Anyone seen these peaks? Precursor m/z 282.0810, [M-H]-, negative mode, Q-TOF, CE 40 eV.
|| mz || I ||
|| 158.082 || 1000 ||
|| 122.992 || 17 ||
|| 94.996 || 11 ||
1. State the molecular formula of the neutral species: C13H17NO4S
2. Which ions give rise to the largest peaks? 158.082 C7H12NO3-
3. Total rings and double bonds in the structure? 6
4. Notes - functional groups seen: carboxylic acid, amide, thiophene
5. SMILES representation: O=C(O)CN(C(=O)Cc1cccs1)C1CCOCC1
